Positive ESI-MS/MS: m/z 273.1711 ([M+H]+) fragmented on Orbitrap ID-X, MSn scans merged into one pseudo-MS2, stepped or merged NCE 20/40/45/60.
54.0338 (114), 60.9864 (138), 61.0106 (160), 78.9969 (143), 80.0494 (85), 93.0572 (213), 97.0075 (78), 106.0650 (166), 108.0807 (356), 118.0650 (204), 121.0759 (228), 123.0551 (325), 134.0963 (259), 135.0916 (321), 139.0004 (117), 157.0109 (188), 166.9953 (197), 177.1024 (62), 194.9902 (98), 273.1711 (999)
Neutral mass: 272.1637. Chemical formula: C15H20N4O. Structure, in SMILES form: CCc1cnccc1C(C)NC(=O)c1cc(C)nn1C.
